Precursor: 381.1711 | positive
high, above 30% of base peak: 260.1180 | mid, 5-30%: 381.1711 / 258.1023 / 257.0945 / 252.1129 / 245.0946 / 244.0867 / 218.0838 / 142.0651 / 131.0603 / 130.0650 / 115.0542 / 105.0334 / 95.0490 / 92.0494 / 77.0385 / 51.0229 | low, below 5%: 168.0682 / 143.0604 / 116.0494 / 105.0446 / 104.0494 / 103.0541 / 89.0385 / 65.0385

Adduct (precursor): [M+H]+
Mass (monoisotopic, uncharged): 380.1637
What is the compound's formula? C24H20N4O
Do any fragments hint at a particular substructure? 130.0650 = indolylmethyl (quinolinium); 105.0334 = benzoyl; 77.0385 = phenyl
Structure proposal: c1ccc2[nH]cc(CC(NC(=O)c3ccccc3)c3nc4ccccc4[nH]3)c2c1
MS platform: Orbitrap ID-X, MSn scans merged into one pseudo-MS2
CE: NCE 20/30/40/60 merged
